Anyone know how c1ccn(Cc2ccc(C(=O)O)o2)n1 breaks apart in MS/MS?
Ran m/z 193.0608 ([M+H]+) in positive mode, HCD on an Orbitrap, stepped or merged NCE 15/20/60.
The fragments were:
strong (>30%): 79.018 [C5H3O+] 125.023 [C6H5O3+]
medium (5-30%): 51.023 [C4H3+] 69.033 [C4H5O+] 97.028 [C5H5O2+]
weak (<5%): 53.038 [C4H5+] 193.061 [C9H9N2O3+]
